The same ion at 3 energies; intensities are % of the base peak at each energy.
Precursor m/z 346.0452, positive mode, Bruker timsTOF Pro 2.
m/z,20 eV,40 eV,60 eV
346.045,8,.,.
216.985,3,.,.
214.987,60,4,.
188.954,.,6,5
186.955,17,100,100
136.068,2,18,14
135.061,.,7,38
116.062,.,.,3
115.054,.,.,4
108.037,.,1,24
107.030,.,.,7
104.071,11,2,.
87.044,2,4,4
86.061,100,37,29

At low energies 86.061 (C4H8NO+) dominates the spectrum; 186.955 (C7H5BrF+) does so at high energies.
What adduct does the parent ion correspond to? [M+H]+
Fragment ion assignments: 214.987 C9H9BrF+; 186.955 C7H5BrF+; 136.068 C9H9F+; 135.061 C9H8F+; 108.037 C7H5F+; 104.071 C4H10NO2+; 86.061 C4H8NO+
Give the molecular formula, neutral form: C14H17BrFNO3
Which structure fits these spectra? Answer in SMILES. CC(Cc1ccc(F)c(Br)c1)C(=O)NCCCC(=O)O
Proposed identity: 4-{2-[(3-bromo-4-fluorophenyl)methyl]propanamido}butanoic acid
